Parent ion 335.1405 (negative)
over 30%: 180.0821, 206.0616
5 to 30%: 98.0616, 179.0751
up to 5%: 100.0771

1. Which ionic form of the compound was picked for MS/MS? [M-H]-
2. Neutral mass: 336.1474
3. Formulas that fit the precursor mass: C13H20N8OS (-0.9 ppm), C20H20N2O3 (+1.1 ppm), C12H21F5N2O3 (+1.6 ppm), C12H24F4N2O2S (-5.0 ppm), C8H17F5N8O (+9.6 ppm); 53 CHNOPSFCl formulas within 10 ppm
4. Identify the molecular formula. C20H20N2O3
5. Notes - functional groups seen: amide, alcohol, benzene ring, pyrrolidine
6. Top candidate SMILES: O=C(Nc1ccc2c(c1)Cc1ccccc1-2)C(=O)N1CCCC1CO
7. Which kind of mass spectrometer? Bruker timsTOF Pro 2
8. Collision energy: 40 eV
9. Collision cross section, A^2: 189.4
